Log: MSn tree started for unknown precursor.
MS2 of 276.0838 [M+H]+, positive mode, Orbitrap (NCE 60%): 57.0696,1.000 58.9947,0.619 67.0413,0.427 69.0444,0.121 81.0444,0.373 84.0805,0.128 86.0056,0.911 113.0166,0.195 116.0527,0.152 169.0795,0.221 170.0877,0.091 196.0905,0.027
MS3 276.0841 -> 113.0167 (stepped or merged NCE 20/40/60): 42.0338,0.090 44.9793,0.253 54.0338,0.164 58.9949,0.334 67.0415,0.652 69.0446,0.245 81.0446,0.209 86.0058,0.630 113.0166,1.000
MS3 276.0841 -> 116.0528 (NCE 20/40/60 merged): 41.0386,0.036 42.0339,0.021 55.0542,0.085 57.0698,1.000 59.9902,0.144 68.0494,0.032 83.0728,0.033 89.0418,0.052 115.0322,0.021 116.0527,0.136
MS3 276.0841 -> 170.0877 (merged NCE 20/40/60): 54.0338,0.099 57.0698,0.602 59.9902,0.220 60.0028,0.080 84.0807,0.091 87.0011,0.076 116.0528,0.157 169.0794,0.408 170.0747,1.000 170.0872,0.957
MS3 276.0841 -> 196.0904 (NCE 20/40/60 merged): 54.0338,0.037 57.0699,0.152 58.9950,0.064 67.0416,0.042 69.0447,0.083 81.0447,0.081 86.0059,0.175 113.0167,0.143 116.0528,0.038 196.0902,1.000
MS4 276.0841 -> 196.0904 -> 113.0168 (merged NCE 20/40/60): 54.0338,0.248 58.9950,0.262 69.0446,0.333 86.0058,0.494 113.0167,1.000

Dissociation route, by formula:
C10H18N3O2S2+ -(CH4O2S)-> C9H14N3S+
Formula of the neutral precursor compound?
C10H17N3O2S2
Structure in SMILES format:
CC(C)(C)c1nsc(N2CC(S(C)(=O)=O)C2)n1
